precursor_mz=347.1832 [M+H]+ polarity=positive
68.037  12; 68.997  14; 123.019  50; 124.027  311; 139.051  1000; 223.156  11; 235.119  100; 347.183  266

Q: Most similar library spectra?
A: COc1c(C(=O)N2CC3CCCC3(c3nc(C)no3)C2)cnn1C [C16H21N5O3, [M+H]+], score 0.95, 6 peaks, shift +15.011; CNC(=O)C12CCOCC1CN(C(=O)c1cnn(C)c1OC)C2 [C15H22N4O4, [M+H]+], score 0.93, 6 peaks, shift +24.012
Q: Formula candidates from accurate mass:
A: C16H22N6O3 (+1.7 ppm), C21H27FOS (-2.1 ppm), C13H29ClF2N4S (-3.0 ppm), C16H25ClF2N4 (+6.8 ppm), C16H24F6O (+8.1 ppm); 49 CHNOPSFCl formulas within 10 ppm
Q: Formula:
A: C16H22N6O3
Q: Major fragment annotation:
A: 235.119 C11H15N4O2+; 139.051 C6H7N2O2+; 123.019 C5H3N2O2+
Q: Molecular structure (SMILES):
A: n1c(O)cc(C2CCN(C(=O)c3cnn(C)c3OC)C2)nc1N(C)C
Q: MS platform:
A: Bruker timsTOF Pro 2
Q: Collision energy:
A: stepped 20/40/60 eV
Q: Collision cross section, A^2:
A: 179.9
